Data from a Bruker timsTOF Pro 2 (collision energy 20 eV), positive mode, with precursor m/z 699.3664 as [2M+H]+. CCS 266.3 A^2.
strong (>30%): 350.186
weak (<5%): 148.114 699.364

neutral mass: 349.1790
formula: C21H23N3O2
groups: amide; lactam; aniline nitrogen; benzene ring
smiles: C1(C)CCc2ccccc2N1C(=O)CNc1ccc2c(c1)C(=O)NCC2
